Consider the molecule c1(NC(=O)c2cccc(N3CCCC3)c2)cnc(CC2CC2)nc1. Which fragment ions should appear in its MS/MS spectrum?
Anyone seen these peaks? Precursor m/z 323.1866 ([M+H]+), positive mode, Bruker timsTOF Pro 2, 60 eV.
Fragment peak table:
(77.0394,14) <C6H5+>
(91.0547,21)
(104.0500,28) <C7H6N+>
(117.0579,16) <C8H7N+>
(118.0656,25) <C8H8N+>
(130.0657,16) <C9H8N+>
(131.0732,20) <C9H9N+>
(146.0970,100) <C10H12N+>
